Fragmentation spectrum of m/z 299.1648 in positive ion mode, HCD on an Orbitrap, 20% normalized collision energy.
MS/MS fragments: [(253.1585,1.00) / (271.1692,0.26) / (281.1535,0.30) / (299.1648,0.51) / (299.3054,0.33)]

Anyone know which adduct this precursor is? [M+H-H2O]+. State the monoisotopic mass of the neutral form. 316.1675. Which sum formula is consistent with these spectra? C19H24O4. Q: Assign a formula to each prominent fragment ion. 281.1535 C19H21O2+, 271.1692 C18H23O2+, 253.1585 C18H21O+. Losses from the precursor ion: H2O (water) to 281.1535, CO (carbon monoxide) to 271.1692, CH2O2 (formic acid (or H2O + CO)) to 253.1585. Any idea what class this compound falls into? Dicarboxylic acids and derivatives. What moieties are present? lactone; alcohol. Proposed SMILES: C=CC1(C)C=C2C(=O)OC(=O)C3=C(CCCC3(C)C)C2(O)CC1. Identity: 11a-Hydroxy-4,4,9-trimethyl-9-vinyl-1,2,3,4,9,10,11,11a-octahydrodibenzo[c,e]oxepine-5,7-dione.
